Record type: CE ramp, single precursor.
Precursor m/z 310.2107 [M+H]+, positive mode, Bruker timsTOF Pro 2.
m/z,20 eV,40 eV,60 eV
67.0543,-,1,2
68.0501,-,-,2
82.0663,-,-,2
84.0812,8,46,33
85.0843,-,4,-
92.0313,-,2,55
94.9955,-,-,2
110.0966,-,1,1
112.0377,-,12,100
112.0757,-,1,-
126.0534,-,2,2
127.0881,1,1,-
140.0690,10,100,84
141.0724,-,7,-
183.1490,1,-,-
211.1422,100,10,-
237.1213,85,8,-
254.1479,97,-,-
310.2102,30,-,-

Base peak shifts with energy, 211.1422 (C9H18F3N2+) first, then 112.0377 (C3H5F3N+) at the top of the ramp.
- MS2 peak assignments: 254.1479 C10H19F3N3O+, 237.1213 C10H16F3N2O+, 211.1422 C9H18F3N2+, 140.0690 C5H9F3N+, 112.0377 C3H5F3N+, 92.0313 C3H4F2N+, 84.0812 C5H10N+
- What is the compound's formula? C14H26F3N3O
- Identified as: N-tert-butyl-3-{[ethyl(2,2,2-trifluoroethyl)amino]methyl}pyrrolidine-1-carboxamide
- SMILES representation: CCN(CC1CCN(C(=O)NC(C)(C)C)C1)CC(F)(F)F
